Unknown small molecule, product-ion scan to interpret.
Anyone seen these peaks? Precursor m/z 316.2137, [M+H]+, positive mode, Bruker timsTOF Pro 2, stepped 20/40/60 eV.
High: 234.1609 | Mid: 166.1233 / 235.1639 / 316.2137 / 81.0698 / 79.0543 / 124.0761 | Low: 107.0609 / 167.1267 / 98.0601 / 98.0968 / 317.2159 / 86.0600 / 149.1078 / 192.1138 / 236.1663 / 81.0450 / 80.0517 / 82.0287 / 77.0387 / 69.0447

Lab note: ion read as [M+H]+, so M = 316.2137 - 1.0073 = 315.2064 Da.
Entry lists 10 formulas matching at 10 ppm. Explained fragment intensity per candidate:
C17H25N5O +1.6 ppm, 88%
C14H26FN5O2 -2.0 ppm, 34%
C15H30N3O2P -3.6 ppm, 42%
C16H30ClN3O -4.2 ppm, 31%
C14H29N5OS -9.1 ppm, 34%
In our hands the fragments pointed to C17H25N5O: +1.6 ppm, RDBE 8.
Explained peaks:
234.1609 C13H20N3O+, loss of C4H6N2
166.1233 C10H16NO+, loss of C7H10N4
124.0761 C7H10NO+, loss of C10H16N4
107.0609 C6H7N2+, loss of C11H19N3O
81.0698 C6H9+, loss of C11H17N5O
79.0543 C6H7+, loss of C11H19N5O
Structural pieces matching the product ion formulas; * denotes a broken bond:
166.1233 *CCCC(=O)N1CCCCC1C*
107.0609 *CCn1ccnc1C
Verdict: Cc1nccn1CCCC(=O)N1CCCCC1Cn1cccn1 (formula C17H25N5O).
